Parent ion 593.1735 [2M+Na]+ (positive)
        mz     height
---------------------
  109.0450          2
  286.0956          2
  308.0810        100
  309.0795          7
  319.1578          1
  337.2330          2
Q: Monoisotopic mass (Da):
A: 285.0914
Q: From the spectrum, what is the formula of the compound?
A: C15H12FN3O2
Q: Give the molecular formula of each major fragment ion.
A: 308.0810 C15H12FN3NaO2+
Q: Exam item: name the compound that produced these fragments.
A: 5-{[(3-fluorophenyl)methyl]amino}-1H-indazole-3-carboxylic acid
Q: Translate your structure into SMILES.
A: O=C(O)c1n[nH]c2ccc(NCc3cccc(F)c3)cc12
Q: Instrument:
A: Bruker timsTOF Pro 2
Q: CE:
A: stepped 20/40/60 eV
Q: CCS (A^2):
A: 237.5
